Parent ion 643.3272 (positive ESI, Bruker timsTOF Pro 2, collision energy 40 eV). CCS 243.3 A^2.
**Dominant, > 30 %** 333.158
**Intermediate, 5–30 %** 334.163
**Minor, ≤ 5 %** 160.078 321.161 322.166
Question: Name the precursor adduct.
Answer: [2M+Na]+
Question: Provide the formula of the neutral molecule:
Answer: C16H23FN2O3
Question: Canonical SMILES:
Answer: CC(COc1ccc(F)cc1)NC(=O)N1CCC(C)C(O)C1
